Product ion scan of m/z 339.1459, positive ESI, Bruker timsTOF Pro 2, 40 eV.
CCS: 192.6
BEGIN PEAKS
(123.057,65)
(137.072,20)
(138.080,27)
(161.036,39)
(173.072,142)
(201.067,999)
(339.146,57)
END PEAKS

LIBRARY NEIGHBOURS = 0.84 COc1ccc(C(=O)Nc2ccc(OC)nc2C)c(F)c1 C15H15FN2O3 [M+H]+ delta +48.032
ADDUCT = [M+H]+
FORMULA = C18H18N4O3
GROUPS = amide; methoxy; benzene ring; pyridine; imidazole
SMILES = COc1cnccc1CNC(=O)c1ccc2c(c1)[nH]c(=O)n2C1CC1
NAME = 1-cyclopropyl-N-[(3-methoxypyridin-4-yl)methyl]-2-oxo-2,3-dihydro-1H-1,3-benzodiazole-5-carboxamide
